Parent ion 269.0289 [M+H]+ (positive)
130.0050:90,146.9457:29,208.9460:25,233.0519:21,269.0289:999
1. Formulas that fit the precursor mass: C12H7ClF2N2O (+0.5 ppm), C10H3F3N4O2 (+3.0 ppm), C6H8F4O7 (+3.8 ppm), C9H8ClF3N2O2 (-3.8 ppm), C12H9FO4S (+4.0 ppm); 21 CHNOPSFCl formulas within 5 ppm
2. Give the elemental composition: C12H7ClF2N2O
3. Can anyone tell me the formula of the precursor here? C12H8ClF2N2O+
4. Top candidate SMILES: c1cc(NC(=O)c2ccc(F)c(F)c2)cnc1Cl
5. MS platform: Orbitrap ID-X
6. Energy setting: 20% (normalized)
